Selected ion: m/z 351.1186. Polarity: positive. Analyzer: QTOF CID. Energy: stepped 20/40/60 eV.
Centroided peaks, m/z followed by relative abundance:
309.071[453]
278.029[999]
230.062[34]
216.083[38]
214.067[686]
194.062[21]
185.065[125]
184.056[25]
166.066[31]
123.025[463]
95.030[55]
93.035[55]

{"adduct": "[M+H]+", "neutral_mass": "350.1100", "formula": "C17H19FN2O3S", "smiles": "CC(C)N(C)S(=O)(=O)c1ccc(NC(=O)c2ccccc2F)cc1"}
